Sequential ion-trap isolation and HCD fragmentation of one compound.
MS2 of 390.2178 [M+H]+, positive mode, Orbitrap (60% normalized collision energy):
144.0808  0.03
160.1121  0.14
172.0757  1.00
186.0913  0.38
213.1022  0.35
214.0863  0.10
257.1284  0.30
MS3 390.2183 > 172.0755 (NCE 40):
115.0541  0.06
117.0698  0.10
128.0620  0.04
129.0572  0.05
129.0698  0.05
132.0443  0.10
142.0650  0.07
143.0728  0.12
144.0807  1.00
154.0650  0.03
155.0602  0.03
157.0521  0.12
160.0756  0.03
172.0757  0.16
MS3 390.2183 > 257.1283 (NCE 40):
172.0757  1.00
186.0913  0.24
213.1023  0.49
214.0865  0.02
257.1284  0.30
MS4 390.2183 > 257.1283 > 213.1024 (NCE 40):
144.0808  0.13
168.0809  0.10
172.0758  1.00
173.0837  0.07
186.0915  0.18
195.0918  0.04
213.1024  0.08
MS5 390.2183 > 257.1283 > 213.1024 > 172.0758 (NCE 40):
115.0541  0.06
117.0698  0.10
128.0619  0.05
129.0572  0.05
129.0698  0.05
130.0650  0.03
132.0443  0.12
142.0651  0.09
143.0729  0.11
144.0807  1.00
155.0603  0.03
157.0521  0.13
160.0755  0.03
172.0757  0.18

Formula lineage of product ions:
C24H28N3O2+ -(C13H18N2O)-> C11H10NO+
C24H28N3O2+ -(C9H11N)-> C15H17N2O2+ -(C2H4O)-> C13H13N2O+ -(C2H3N)-> C11H10NO+
1. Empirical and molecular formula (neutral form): C24H27N3O2
2. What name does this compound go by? 3-(2-HYDROXY-7-METHYLQUINOLIN-3-YL)-N-[2-(1,2,3,4-TETRAHYDROISOQUINOLIN-2-YL)ETHYL]PROPANAMIDE
3. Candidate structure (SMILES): Cc1ccc2cc(CCC(=O)NCCN3CCc4ccccc4C3)c(=O)[nH]c2c1
